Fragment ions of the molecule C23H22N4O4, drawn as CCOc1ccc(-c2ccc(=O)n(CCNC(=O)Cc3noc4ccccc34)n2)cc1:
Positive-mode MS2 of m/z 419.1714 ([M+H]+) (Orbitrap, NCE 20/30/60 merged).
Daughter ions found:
abundant (above 30% of base peak) | 203.0814, 243.1128, 260.1392, 419.1705
less abundant (5-30%) | 132.0440, 159.0549, 160.0391, 187.0864, 215.0814, 217.0972
low abundance (below 5%) | 189.0657, 198.0547
